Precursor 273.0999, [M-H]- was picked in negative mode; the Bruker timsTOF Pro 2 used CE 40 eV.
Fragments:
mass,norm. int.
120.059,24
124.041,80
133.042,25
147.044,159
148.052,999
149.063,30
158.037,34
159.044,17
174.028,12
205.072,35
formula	C13H14N4O3
smiles	O=C(CNC(=O)C1CC1)Nc1ccc2[nH]c(=O)[nH]c2c1
